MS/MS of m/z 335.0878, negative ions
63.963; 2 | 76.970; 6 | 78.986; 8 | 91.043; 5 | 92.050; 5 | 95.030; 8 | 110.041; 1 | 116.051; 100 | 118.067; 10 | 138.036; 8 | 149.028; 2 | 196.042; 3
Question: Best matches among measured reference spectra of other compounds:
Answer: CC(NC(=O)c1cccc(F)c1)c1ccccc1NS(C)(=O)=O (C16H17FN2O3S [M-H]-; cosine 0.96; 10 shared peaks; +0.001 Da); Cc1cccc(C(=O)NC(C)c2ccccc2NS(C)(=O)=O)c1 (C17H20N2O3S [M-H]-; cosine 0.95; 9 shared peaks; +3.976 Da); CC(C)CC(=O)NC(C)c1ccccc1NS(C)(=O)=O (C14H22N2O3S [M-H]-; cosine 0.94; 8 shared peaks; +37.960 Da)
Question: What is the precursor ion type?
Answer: [M-H]-
Question: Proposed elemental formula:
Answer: C16H17FN2O3S
Question: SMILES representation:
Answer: CC(NC(=O)c1ccc(F)cc1)c1ccccc1NS(C)(=O)=O
Question: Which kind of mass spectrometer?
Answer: Bruker timsTOF Pro 2
Question: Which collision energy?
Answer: 60 eV
Question: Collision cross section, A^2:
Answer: 174.2
